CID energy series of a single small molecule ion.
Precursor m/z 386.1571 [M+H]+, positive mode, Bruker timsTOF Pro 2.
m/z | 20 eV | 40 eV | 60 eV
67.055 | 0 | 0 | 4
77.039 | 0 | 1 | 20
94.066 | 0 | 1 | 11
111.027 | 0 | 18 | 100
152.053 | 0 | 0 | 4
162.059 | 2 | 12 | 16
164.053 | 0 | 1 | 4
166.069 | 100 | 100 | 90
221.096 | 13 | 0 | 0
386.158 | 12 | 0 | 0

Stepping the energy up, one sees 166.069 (C9H12NS+) lose its lead to 111.027 (C6H7S+).
{"fragments": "221.096 C8H17N2O3S+, 166.069 C9H12NS+, 162.059 C6H12NO2S+, 111.027 C6H7S+, 94.066 C6H8N+", "formula": "C17H27N3O3S2", "smiles": "CCc1nc2c(s1)C(N(C)C(=O)CN(C)C1CCS(=O)(=O)C1)CCC2"}
